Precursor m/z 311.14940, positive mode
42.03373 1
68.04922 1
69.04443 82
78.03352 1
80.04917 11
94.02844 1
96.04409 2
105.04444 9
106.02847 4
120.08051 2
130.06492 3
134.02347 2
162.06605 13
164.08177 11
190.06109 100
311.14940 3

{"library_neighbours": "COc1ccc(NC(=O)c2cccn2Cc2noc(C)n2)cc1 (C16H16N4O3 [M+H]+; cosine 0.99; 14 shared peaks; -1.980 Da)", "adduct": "[M+H]+", "candidate_formulas": "C12H19ClN8 (0.0 ppm), C10H15FN10O (+2.2 ppm), C17H18N4O2 (-2.7 ppm), C10H23N4O5P (+4.9 ppm); 18 CHNOPSFCl formulas within 5 ppm", "formula": "C17H18N4O2", "rdbe": "11", "smiles": "CCc1ccccc1NC(=O)c1cccn1Cc1noc(C)n1", "instrument": "Orbitrap ID-X", "collision_energy": "stepped or merged NCE 15/20/60"}
